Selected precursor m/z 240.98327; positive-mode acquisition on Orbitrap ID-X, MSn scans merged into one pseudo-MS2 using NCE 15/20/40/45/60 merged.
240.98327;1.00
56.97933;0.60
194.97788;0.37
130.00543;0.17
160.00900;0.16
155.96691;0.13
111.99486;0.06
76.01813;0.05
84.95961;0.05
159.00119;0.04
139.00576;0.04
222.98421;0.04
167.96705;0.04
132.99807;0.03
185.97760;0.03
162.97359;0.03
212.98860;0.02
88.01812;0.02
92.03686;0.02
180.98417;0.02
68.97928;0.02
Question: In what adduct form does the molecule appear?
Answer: [M+H]+
Question: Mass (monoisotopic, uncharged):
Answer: 239.9760
Question: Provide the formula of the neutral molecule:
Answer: C9H5ClN2O2S
Question: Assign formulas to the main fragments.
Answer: 194.97788 C8H4ClN2S+; 160.00900 C8H4N2S+; 159.00119 C8H3N2S+; 111.99486 C5H3ClN+; 76.01813 C5H2N+
Question: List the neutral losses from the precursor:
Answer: CH2O2 (formic acid (or H2O + CO)) to 194.97788
Question: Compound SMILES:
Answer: O=C(O)c1csc(-c2ncccc2Cl)n1
